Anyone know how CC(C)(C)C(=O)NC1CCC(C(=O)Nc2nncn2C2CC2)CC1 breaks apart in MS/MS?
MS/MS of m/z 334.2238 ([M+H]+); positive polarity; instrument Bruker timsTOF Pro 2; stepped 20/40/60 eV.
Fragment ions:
334.2246 = 100, 125.0828 = 88, 102.0920 = 14, 233.1404 = 13, 182.1544 = 10, 81.0707 = 9, 151.0620 = 5, 250.1670 = 4, 79.0549 = 3
CCS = 186.9
